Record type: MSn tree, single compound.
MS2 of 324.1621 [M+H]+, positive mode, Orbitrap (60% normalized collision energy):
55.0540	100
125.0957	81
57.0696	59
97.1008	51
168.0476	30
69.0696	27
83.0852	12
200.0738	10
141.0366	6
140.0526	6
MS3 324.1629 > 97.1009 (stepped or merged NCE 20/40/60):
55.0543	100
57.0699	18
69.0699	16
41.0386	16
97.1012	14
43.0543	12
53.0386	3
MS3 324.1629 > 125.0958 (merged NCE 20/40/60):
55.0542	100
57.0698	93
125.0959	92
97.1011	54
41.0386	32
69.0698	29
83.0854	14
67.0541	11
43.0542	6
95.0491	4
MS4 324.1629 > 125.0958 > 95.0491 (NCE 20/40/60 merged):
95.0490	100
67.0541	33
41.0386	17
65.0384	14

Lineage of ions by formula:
C17H26NO3S+ -(C10H13NO3S)-> C7H13+
C17H26NO3S+ -(C9H13NO2S)-> C8H13O+ -(C2H6)-> C6H7O+
Which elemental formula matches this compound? C17H25NO3S
Structure, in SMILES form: CCc1c(C)sc(NC(=O)C2C(C)(C)C2(C)C)c1C(=O)OC
